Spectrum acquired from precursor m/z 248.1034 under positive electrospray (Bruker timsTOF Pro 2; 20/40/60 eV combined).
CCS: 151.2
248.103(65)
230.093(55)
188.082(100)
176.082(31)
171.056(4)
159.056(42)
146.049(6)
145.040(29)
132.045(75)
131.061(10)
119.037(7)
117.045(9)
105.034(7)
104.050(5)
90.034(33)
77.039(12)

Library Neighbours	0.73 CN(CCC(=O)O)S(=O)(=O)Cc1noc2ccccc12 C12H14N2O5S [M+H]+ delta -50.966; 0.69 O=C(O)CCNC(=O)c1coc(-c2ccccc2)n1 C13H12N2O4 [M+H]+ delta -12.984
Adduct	[M+H]+
Formula	C12H13N3O3
Fragments	230.093 C12H12N3O2+, 188.082 C10H10N3O+, 159.056 C9H7N2O+
Rdbe	8
Smiles	CN(CCC(=O)O)c1nc2ccccc2c(=O)[nH]1
Name	3-[methyl(4-oxo-3,4-dihydroquinazolin-2-yl)amino]propanoic acid
